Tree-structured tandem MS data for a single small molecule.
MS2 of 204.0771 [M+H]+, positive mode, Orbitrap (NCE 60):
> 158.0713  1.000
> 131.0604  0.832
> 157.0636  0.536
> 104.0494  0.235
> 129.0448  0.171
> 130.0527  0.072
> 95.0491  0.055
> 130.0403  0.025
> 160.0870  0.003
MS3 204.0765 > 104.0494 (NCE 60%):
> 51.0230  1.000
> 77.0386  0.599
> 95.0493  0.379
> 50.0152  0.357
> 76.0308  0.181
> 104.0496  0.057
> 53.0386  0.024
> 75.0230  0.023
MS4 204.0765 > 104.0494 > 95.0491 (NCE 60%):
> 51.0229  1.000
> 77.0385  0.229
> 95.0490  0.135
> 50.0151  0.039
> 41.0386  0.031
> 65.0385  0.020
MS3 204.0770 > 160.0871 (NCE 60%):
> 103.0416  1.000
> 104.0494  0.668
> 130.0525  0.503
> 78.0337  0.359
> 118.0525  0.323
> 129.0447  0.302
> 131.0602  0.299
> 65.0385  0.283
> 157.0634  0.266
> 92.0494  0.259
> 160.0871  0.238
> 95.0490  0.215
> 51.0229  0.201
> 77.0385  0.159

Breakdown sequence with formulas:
C10H10N3O2+ -(CO2)-> C9H10N3+
1. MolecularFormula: C10H9N3O2
2. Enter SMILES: O=C(O)CNc1ncnc2ccccc12
